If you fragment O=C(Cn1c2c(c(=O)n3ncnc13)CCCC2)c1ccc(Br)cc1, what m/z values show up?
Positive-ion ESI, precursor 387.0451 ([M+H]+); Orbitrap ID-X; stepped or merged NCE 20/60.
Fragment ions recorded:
add_peak(79.054, 5)
add_peak(90.046, 6)
add_peak(149.070, 4)
add_peak(150.078, 9)
add_peak(161.082, 2)
add_peak(163.097, 2)
add_peak(168.964, 100)
add_peak(182.944, 8)
add_peak(191.092, 3)
add_peak(203.092, 2)
add_peak(219.995, 4)
add_peak(387.045, 72)
